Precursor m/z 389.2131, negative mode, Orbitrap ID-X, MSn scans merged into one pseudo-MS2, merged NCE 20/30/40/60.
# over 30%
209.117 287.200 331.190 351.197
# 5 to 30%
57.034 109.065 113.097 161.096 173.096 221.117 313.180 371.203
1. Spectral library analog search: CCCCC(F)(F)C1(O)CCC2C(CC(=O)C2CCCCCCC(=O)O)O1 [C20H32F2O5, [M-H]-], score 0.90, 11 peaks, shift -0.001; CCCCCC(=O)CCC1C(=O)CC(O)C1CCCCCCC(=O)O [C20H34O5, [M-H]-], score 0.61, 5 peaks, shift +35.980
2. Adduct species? [M-H]-
3. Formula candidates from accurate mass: C18H32ClFN4O2 (+1.5 ppm), C16H31FN6O2S (-2.4 ppm), C24H32F2S (+2.8 ppm), C20H32F2O5 (-3.6 ppm), C24H27FN4 (-4.1 ppm); 29 CHNOPSFCl formulas within 5 ppm
4. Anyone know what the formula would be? C20H32F2O5
5. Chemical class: Fatty Acyls / Eicosanoids
6. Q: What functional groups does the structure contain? carboxylic acid; ketone; alcohol
7. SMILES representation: CCCCC(F)(F)C(=O)CCC1C(O)CC(=O)C1CCCCCCC(=O)O
8. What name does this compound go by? Prostan-1-oic acid, 16,16-difluoro-11-hydroxy-9,15-dioxo-, (11alpha)-
